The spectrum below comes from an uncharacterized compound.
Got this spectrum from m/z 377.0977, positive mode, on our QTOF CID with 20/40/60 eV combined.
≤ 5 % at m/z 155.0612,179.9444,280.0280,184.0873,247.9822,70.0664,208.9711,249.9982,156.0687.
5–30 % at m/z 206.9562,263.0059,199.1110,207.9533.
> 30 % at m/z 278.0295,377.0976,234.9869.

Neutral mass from [M+H]+: 377.0977 - 1.0073 = 376.0904 Da.
Elemental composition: C17H21BrN4O, +1.5 ppm, RDBE 9.
Taking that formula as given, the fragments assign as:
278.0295 C12H13BrN3+, loss of C5H9NO
234.9869 C10H8BrN2+, loss of C7H14N2O
206.9562 C8H4BrN2+, loss of C9H18N2O
179.9444 C7H3BrN+, loss of C10H19N3O
155.0612 C10H7N2+, loss of C7H15BrN2O
Fragment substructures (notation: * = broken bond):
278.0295 *CN1CCN(c2ccc(C#N)cc2Br)CC1
179.9444 *c1ccc(C#N)cc1Br
Assigned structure N#Cc1ccc(N2CCN(CC(=O)N3CCCC3)CC2)c(Br)c1; molecular formula C17H21BrN4O.
